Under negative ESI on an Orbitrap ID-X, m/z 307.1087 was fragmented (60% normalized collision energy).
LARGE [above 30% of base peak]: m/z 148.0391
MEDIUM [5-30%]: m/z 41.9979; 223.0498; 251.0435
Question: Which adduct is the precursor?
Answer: [M-H]-
Question: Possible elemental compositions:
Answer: C10H17F5N2O3 (+0.1 ppm), C18H16N2O3 (-0.4 ppm), C10H18ClFN6O2 (-1.3 ppm), C12H22Cl2N4O (-3.5 ppm), C15H17FN2O4 (-4.1 ppm); 22 CHNOPSFCl formulas within 5 ppm
Question: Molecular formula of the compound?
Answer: C18H16N2O3
Question: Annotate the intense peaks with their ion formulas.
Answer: 41.9979 CNO-
Question: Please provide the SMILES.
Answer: N1C(=O)c2cc(NC(=O)C3CC3)ccc2Oc2ccc(C)cc21
